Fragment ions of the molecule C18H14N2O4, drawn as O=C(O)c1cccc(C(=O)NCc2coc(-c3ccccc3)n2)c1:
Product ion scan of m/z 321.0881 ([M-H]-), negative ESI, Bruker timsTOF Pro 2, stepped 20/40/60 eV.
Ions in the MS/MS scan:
m_z: [321.087,277.098,250.087,249.102,233.108,199.051,174.056,171.053,146.063,144.045,143.062,121.029,120.045,119.049,117.034,102.035]
intensity: [791,999,437,27,75,95,92,30,62,194,27,425,140,378,22,38]
CCS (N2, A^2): 203.4
